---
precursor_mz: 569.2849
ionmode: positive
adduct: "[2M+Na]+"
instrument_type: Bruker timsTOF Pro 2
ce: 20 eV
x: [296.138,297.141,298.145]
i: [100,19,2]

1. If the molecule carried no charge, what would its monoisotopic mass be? 273.1477
2. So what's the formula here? C15H19N3O2
